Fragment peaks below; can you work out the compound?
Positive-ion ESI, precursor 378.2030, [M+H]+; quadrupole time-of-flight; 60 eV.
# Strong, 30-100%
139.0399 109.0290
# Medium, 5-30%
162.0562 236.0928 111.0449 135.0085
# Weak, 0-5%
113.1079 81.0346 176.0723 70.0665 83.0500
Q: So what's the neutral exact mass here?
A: 377.1951
Q: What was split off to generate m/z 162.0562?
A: C10H20N2O3
Q: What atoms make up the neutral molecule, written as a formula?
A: C19H27N3O5
Q: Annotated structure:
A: O(C)C(=O)Cc1occc1C(=O)N1CCCN(CC(=O)N2CCCC2)CC1
